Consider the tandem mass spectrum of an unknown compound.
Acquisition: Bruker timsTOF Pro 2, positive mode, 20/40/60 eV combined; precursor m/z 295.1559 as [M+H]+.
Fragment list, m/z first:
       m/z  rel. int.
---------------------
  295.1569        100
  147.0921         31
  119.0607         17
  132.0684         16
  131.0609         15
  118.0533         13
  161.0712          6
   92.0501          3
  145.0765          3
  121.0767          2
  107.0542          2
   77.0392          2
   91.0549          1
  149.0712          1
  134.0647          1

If [M+H]+ is correct, the neutral compound is 295.1559 - 1.0073 = 294.1486 Da.
Mass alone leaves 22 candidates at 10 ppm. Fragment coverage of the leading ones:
C17H18N4O +1.9 ppm, 97%
C14H19FN4O2 -2.0 ppm, 97%
C15H23N2O2P -3.7 ppm, 97%
C16H23ClN2O -4.3 ppm, 97%
C14H22N4OS -9.5 ppm, 97%
Parsimony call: C17H18N4O (+1.9 ppm, RDBE 11) beats C14H19FN4O2, which covers the fragments equally but needs more heteroatom kinds.
Interpretation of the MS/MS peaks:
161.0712 C9H9N2O+, loss of C8H10N2
147.0921 C9H11N2+, loss of C8H8N2O
132.0684 C8H8N2+, loss of C9H11N2O
131.0609 C8H7N2+, loss of C9H12N2O
119.0607 C7H7N2+, loss of C10H12N2O
118.0533 C7H6N2+, loss of C10H13N2O
92.0501 C6H6N+, loss of C11H13N3O
Likely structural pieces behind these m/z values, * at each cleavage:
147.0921 *CCC(CC*)c1ncccn1
The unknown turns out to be 5-methyl-2-[4-(pyrimidin-2-yl)piperidin-1-yl]-1,3-benzoxazole; its formula is C17H18N4O and its SMILES is Cc1ccc2oc(N3CCC(c4ncccn4)CC3)nc2c1.
